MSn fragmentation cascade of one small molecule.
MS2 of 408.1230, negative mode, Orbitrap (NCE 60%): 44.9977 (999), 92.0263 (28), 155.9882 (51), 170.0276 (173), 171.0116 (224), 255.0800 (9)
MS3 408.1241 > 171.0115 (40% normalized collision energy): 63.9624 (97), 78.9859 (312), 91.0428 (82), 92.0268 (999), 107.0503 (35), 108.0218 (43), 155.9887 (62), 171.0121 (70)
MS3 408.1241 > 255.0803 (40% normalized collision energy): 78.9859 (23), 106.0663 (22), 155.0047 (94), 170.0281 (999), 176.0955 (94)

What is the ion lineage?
C18H22N3O6S- -(C11H15N3O3)-> C7H7O3S-
{"adduct": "[M+HCOO]-", "formula": "C17H21N3O4S", "smiles": "CC(N)CC(=O)NCc1cccnc1Oc1cccc(S(C)(=O)=O)c1"}
